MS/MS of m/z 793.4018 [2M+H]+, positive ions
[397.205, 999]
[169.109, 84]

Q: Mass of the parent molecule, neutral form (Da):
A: 396.1962
Q: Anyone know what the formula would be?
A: C22H25FN4O2
Q: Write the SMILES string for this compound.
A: CC(NCc1nnc2n1CCOCC2)c1ccc(OCc2ccc(F)cc2)cc1
Q: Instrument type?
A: Bruker timsTOF Pro 2
Q: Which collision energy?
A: 20 eV
Q: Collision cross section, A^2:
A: 271.1
